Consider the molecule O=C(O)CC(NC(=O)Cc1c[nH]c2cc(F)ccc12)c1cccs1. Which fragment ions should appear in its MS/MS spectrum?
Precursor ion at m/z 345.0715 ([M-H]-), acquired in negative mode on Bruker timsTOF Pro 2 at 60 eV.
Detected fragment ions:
| m/z (Th) | Abundance |
| :--- | :--- |
| 82.9959 | 17 |
| 109.0123 | 100 |
| 126.0380 | 11 |
| 146.0398 | 6 |
| 146.0434 | 3 |
| 148.0565 | 26 |
